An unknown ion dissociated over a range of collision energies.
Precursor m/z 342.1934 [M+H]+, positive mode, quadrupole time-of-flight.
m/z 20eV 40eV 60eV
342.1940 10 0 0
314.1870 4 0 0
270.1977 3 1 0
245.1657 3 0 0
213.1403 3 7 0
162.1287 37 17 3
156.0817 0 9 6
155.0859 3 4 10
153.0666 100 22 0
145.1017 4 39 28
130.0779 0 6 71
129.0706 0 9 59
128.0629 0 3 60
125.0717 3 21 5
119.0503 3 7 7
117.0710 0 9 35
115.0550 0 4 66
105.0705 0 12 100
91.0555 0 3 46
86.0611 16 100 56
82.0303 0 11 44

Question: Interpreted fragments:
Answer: 162.1287 C11H16N+, 145.1017 C11H13+, 130.0779 C10H10+, 129.0706 C10H9+, 128.0629 C10H8+, 117.0710 C9H9+, 115.0550 C9H7+, 105.0705 C8H9+
Question: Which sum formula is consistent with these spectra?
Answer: C18H23N5O2
Question: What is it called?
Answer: N,N-dimethyl-2-{4-[3-(2-methylphenyl)pyrrolidine-1-carbonyl]-1H-1,2,3-triazol-1-yl}acetamide
Question: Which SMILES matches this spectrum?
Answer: Cc1ccccc1C1CCN(C(=O)c2cn(CC(=O)N(C)C)nn2)C1
